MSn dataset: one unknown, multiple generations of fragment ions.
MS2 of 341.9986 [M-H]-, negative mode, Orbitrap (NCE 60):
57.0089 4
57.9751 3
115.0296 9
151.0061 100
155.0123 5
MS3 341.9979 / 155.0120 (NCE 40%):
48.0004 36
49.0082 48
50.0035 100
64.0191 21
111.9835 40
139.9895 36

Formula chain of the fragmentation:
C12H10Cl2N5OS-, minus C7H6ClNOS gives C5H4ClN4-
formula	C12H11Cl2N5OS
smiles	Cn1cc(Cl)c(C(=O)NNC(=S)Nc2cccc(Cl)c2)n1
